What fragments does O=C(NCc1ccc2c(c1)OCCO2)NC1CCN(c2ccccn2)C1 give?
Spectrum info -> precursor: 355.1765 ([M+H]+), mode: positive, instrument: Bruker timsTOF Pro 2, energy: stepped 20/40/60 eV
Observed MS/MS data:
77.0395 6 C6H5+
78.0348 5 C5H4N+
119.0609 5 C7H7N2+
121.0654 6 C8H9O+
123.0446 11 C7H7O2+
131.0550 4
132.0687 6 C8H8N2+
145.0766 4 C9H9N2+
147.0922 28 C9H11N2+
149.0604 100 C9H9O2+
164.1189 35 C9H14N3+
190.0982 65 C10H12N3O+
355.1769 26 C19H23N4O3+
